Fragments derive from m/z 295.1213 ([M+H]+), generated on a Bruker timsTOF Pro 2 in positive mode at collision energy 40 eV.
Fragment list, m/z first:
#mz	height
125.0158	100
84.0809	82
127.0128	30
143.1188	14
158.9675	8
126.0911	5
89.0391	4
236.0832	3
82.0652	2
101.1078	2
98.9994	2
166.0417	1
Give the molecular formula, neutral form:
C15H19ClN2O2
Structure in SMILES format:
C(=O)(Cc1cccc(Cl)c1)N1CCC(NC(C)=O)CC1
